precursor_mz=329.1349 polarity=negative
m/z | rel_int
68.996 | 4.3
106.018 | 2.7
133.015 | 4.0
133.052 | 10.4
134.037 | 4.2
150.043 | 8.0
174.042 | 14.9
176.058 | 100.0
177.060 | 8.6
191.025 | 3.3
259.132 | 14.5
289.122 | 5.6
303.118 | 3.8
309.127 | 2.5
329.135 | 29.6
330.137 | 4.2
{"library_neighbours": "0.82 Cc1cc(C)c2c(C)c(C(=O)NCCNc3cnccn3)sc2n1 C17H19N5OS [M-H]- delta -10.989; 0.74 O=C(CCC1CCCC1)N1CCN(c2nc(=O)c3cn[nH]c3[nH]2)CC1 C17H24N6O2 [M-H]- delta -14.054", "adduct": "[M-H]-", "neutral_mass": "330.1416", "formula": "C13H17F3N6O", "fragments": "259.132 C12H15N6O-, 176.058 C7H6N5O-, 174.042 C7H4N5O-", "smiles": "CC1CN(CC(F)(F)F)CCN(c2nc(=O)c3cn[nH]c3[nH]2)C1", "instrument": "Bruker timsTOF Pro 2", "collision_energy": "40 eV", "ccs": "172.5"}
